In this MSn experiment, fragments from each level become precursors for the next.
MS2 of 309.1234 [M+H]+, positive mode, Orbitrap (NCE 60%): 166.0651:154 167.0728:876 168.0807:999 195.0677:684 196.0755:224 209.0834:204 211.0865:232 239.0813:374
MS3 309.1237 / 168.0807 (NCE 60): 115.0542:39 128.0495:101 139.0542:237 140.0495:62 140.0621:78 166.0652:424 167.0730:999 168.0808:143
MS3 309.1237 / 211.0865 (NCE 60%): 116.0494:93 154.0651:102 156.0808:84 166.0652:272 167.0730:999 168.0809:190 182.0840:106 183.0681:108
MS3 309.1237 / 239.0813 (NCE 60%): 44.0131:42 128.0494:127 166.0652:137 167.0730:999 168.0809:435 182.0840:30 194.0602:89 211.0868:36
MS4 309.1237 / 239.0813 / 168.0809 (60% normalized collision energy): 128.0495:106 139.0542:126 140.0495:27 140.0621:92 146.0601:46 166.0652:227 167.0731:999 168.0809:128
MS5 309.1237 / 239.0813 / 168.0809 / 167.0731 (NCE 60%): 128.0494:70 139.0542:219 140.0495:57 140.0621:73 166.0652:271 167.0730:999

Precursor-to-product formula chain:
C18H17N2O3+, minus C6H7NO3 gives C12H10N+
C18H17N2O3+, minus C5H6O2 gives C13H11N2O+
C18H17N2O3+, minus C4H6O gives C14H11N2O2+, minus C2HNO2 gives C12H10N+, minus H gives C12H9N+
FORMULA	C18H16N2O3
SMILES	O=C(NC1CCOC1)c1cc(-c2ccco2)nc2ccccc12
